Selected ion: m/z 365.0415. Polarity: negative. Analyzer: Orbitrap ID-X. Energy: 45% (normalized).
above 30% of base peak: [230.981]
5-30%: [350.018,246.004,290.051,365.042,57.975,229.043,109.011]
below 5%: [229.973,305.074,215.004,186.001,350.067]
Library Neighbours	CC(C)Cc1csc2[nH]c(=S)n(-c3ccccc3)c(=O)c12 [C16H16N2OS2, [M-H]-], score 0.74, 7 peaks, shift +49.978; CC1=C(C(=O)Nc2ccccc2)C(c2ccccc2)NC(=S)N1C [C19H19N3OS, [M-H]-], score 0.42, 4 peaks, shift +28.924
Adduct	[M-H]-
Candidate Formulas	C17H16FO4PS (-0.9 ppm), C9H20FN2O6PS2 (+0.9 ppm), C19H9ClF2N4 (+1.1 ppm), C19H14N2O2S2 (-2.4 ppm), C12H19F4O2PS2 (-3.4 ppm); 87 CHNOPSFCl formulas within 5 ppm
Formula	C19H14N2O2S2
Precursor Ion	C19H13N2O2S2-
Fragments	350.018 C18H10N2O2S2-
Smiles	COc1ccc(-c2csc3[nH]c(=S)n(-c4ccccc4)c(=O)c23)cc1
